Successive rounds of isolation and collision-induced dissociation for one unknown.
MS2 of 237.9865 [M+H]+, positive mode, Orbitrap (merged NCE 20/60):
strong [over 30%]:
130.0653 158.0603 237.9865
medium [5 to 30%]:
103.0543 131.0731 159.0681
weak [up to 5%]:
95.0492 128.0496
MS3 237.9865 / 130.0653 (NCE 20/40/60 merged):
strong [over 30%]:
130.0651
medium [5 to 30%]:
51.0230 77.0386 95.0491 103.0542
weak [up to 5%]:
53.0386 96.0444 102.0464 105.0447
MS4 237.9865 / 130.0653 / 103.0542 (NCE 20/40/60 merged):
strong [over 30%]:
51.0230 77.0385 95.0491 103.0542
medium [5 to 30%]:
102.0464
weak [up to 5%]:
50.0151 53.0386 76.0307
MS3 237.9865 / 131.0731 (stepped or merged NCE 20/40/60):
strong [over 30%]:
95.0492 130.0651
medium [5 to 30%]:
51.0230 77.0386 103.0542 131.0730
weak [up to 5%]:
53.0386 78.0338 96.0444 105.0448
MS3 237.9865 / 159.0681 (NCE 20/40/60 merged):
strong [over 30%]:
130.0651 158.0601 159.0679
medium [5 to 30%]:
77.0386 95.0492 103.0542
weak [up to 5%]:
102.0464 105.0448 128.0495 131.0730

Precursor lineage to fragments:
C10H9BrNO+, minus CHBrO gives C9H8N+, minus CHN gives C8H7+
C10H9BrNO+, minus CBrO gives C9H9N+
C10H9BrNO+, minus Br gives C10H9NO+
formula: C10H8BrNO
name: Tilbroquinol
smiles: Cc1cc(Br)c(O)c2ncccc12
